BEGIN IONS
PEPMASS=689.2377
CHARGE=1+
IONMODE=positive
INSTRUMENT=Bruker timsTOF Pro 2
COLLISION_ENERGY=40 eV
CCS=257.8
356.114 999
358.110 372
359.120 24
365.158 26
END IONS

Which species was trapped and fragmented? [2M+Na]+
Which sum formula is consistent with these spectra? C17H20ClN3O2
